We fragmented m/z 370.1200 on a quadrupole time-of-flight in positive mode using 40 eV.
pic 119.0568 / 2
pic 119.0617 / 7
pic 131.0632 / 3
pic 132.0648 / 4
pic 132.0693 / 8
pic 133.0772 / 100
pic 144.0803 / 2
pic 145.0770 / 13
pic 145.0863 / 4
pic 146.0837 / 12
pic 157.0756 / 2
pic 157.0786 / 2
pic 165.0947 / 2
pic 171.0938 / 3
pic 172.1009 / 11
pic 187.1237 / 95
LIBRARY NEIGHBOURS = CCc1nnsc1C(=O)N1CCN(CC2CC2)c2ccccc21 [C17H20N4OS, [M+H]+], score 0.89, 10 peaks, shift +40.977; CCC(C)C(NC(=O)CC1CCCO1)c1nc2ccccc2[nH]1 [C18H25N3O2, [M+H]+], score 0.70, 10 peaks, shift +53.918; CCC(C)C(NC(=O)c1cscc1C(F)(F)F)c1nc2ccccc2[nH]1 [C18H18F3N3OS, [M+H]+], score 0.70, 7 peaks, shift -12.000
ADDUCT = [M+Na]+
CANDIDATE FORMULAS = C17H21N3O3S (+1.2 ppm), C11H27Cl2N5OS (-1.6 ppm), C13H23ClN5O2P (+8.6 ppm), C10H22FN3O9 (-9.3 ppm); 71 CHNOPSFCl formulas within 10 ppm
FORMULA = C17H21N3O3S
RDBE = 9
SMILES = Cc1noc(C)c1S(=O)(=O)N1CCN(CC2CC2)c2ccccc21
